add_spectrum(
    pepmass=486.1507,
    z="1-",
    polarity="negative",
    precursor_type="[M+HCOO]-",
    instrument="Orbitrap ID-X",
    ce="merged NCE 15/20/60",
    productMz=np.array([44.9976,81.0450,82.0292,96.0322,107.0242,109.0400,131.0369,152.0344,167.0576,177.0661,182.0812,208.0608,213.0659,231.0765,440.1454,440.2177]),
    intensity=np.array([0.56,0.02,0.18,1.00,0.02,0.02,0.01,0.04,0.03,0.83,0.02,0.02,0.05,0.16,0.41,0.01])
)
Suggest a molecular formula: C22H23N3O7
Best-matching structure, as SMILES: COc1cc(NC(=O)C2C3C=CC4(CN(c5cc(C)on5)C(=O)C24)O3)cc(OC)c1OC
